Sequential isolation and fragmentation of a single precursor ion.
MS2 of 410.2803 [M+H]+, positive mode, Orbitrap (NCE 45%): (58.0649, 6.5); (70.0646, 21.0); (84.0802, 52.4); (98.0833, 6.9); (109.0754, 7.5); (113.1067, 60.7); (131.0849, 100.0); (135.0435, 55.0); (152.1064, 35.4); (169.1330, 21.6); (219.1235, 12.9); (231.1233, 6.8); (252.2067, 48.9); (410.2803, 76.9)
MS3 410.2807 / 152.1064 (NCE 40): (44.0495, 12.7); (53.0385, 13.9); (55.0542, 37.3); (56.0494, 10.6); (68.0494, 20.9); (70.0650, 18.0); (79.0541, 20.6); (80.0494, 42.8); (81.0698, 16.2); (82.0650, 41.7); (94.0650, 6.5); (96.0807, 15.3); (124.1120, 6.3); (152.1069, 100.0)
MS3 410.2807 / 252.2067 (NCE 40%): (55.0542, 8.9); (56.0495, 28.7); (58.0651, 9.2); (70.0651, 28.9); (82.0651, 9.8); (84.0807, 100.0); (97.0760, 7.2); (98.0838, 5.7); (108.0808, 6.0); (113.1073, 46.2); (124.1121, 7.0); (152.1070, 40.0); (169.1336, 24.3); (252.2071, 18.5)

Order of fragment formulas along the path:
C25H36N3O2+, minus C16H22N2O gives C9H14NO+
C25H36N3O2+, minus C11H10O gives C14H26N3O+
- What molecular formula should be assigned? C25H35N3O2
- Annotation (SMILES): CN1CCN(CC#CCOC2CCN(C(=O)C3CCCc4ccccc43)CC2)CC1
